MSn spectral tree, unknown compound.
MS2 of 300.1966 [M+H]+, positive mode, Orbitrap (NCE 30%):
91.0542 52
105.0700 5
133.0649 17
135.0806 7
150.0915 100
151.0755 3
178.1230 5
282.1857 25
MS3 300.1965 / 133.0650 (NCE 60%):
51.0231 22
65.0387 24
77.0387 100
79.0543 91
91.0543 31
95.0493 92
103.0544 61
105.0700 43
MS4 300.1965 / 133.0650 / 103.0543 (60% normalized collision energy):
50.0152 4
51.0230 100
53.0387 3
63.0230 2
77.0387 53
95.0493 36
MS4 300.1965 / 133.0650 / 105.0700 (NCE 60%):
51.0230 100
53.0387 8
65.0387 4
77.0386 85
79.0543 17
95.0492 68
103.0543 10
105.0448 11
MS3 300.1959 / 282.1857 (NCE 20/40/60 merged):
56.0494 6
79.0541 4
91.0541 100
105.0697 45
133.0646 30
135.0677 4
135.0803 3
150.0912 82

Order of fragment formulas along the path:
C19H26NO2+, minus C10H17NO gives C9H9O+, minus CH2O gives C8H7+
C19H26NO2+, minus C10H17NO gives C9H9O+, minus CO gives C8H9+
C19H26NO2+, minus H2O gives C19H24NO+
1. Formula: C19H25NO2
2. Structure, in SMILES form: CC(CCc1ccccc1)NC(C)C(O)c1ccc(O)cc1
3. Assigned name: Lopac-N-153
